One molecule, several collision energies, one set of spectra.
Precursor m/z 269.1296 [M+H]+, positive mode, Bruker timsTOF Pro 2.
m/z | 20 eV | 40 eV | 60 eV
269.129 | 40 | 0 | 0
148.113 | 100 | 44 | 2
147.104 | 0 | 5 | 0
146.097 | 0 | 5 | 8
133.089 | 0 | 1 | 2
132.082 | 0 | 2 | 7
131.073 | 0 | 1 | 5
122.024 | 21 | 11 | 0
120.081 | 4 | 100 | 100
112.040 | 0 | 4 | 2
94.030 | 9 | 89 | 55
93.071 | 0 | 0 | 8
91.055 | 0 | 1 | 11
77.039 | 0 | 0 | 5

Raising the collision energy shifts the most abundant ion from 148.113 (C10H14N+) to 120.081 (C8H10N+).
Which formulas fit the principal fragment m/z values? 148.113 C10H14N+, 122.024 C6H4NO2+, 120.081 C8H10N+, 94.030 C5H4NO+, 91.055 C7H7+
Which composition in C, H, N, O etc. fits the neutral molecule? C16H16N2O2
Compound: 2-(7-methyl-1,2,3,4-tetrahydroquinoline-1-carbonyl)pyridin-3-ol
What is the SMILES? c1(O)cccnc1C(=O)N1CCCc2ccc(C)cc21
